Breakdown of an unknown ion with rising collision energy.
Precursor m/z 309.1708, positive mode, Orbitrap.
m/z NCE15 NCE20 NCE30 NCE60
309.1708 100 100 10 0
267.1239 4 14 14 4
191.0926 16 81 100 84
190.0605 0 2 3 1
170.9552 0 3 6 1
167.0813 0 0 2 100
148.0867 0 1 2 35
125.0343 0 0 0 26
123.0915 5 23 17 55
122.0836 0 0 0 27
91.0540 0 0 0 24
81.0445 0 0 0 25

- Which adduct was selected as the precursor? [M+H]+
- Formula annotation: C18H20N4O
- Enter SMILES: CC(Cc1noc(-c2cnc3n2CCCC3)n1)c1ccccc1
